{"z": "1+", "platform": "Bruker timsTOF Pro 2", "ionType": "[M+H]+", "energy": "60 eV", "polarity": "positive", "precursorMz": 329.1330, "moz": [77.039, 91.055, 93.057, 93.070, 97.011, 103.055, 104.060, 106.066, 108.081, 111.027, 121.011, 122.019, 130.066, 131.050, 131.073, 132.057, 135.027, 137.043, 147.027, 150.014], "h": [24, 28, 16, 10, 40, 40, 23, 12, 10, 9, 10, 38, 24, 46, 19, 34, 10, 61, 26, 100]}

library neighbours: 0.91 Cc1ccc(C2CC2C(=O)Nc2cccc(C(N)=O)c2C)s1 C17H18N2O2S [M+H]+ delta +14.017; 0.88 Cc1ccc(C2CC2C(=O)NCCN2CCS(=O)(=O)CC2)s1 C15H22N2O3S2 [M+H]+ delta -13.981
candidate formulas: C18H20N2O2S (+3.6 ppm), C20H21ClO2 (+8.3 ppm), C17H19F3O3 (-8.9 ppm); 57 CHNOPSFCl formulas within 10 ppm
formula: C18H20N2O2S
diagnostic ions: 77.039 = phenyl
smiles: CNC(=O)c1cccc(NC(=O)C2CC2c2ccc(C)s2)c1C
